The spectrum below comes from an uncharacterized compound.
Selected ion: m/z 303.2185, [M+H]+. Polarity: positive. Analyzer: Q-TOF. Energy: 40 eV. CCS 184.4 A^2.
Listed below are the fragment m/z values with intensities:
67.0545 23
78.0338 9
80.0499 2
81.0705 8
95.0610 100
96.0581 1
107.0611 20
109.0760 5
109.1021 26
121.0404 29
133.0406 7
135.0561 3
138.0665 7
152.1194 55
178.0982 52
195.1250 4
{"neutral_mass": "302.2107", "fragments": "178.0982 C9H12N3O+; 152.1194 C8H14N3+; 121.0404 C6H5N2O+; 109.1021 C8H13+; 107.0611 C6H7N2+; 95.0610 C5H7N2+; 78.0338 C5H4N+; 67.0545 C5H7+", "formula": "C17H26N4O", "groups": "tertiary amine; urea; pyridine", "smiles": "CN(C)Cc1ccnc(NC(=O)NC2CCCC3(CC3)C2)c1"}
